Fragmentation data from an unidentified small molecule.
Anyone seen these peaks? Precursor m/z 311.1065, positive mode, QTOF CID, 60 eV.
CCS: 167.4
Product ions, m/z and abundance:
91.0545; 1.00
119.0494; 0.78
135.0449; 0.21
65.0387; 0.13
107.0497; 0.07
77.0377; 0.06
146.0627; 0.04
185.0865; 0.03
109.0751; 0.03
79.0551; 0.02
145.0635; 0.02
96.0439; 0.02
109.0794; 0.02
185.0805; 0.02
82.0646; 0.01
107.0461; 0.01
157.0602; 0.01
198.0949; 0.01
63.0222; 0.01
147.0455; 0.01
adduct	[M+H]+
formula	C14H18N2O4S
smiles	C1C(C(N)=O)C(C)CN1S(=O)(=O)c1ccc2c(c1)CCO2
